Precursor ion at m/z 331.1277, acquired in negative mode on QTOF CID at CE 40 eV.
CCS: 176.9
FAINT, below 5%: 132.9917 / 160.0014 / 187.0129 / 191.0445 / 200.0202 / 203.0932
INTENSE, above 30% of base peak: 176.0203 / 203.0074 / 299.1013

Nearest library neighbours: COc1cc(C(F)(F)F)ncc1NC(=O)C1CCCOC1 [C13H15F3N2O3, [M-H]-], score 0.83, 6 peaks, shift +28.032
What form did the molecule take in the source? [M-H]-
Formulas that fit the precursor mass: C15H19F3N2O3 (+0.6 ppm), C19H22FO2P (+2.5 ppm), C13H24F3O4P (-4.4 ppm), C11H26FN2O4PS (+4.5 ppm); 61 CHNOPSFCl formulas within 10 ppm
Provide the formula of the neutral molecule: C15H19F3N2O3
Parent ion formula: C15H18F3N2O3-
Major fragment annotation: 299.1013 C14H14F3N2O2-; 203.0074 C7H2F3N2O2-; 176.0203 C6H3F3N2O-
Substructure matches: amide, methoxy, pyridine, trifluoromethyl
SMILES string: C(=O)(CCC1CCCOC1)Nc1cnc(C(F)(F)F)cc1OC
